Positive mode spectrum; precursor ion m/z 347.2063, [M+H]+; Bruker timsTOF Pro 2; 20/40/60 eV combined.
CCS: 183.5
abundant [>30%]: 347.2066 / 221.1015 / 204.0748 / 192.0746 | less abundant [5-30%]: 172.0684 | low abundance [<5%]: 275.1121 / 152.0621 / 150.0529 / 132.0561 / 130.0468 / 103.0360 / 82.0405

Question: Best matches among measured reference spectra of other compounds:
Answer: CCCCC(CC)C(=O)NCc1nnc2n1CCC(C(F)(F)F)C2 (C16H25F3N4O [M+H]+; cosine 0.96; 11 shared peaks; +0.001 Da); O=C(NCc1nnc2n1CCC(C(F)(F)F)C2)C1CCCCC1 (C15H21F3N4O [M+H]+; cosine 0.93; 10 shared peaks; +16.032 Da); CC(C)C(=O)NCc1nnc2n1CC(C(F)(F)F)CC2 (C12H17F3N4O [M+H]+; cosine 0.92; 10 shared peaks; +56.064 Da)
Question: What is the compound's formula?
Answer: C16H25F3N4O
Question: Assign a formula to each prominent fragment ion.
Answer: 221.1015 C8H12F3N4+; 204.0748 C8H9F3N3+; 192.0746 C7H9F3N3+
Question: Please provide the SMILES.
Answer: CCCC(CCC)C(=O)NCc1nnc2n1CCC(C(F)(F)F)C2
